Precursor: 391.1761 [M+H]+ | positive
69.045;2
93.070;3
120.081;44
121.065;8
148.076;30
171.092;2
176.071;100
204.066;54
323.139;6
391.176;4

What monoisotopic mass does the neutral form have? 390.1692. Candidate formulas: C22H22N4O3 (-0.9 ppm), C14H24ClFN8O2 (-1.7 ppm), C17H25F3N4OS (-3.3 ppm); 53 CHNOPSFCl formulas within 5 ppm. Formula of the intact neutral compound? C22H22N4O3. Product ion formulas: 204.066 C11H10NO3+; 176.071 C10H10NO2+; 120.081 C8H10N+. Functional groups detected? amide; lactam; benzene ring; imidazole. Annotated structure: O=C1C(C)Oc2ccccc2N1CC(=O)NCc1ccccc1Cn1ccnc1. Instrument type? Orbitrap ID-X. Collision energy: NCE 30.
